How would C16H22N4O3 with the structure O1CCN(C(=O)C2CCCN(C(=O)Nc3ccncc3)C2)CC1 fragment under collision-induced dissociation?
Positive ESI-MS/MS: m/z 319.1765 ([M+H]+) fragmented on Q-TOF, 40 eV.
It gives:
m/z 84.0817: 31 C5H10N+
m/z 88.0765: 15 C4H10NO+
m/z 100.0763: 5 C5H10NO+
m/z 112.0764: 33 C6H10NO+
m/z 121.0403: 100 C6H5N2O+
m/z 170.1184: 13 C9H16NO2+
m/z 199.1448: 60 C10H19N2O2+
